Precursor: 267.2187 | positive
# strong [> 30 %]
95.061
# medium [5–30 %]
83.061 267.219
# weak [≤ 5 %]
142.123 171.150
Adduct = [M+H]+
Neutral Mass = 266.2107
Formula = C14H26N4O
Fragments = 142.123 C8H16NO+, 95.061 C5H7N2+, 83.061 C4H7N2+
Groups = secondary amine, tertiary amine, morpholine, imidazole
Smiles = CC(C)CN1CCOC(CNCc2cncn2C)C1
Instrument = Bruker timsTOF Pro 2
Collision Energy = 20/40/60 eV combined
Ccs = 173.8
